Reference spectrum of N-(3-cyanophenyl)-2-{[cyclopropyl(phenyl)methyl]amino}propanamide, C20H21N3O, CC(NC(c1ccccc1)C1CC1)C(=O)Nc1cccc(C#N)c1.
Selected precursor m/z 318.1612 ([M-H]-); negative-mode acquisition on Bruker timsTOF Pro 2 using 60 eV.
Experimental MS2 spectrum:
mz,I(rel) %
171.056,7.9
156.033,10.7
117.046,100.0
90.035,5.4
Collision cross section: 184.2
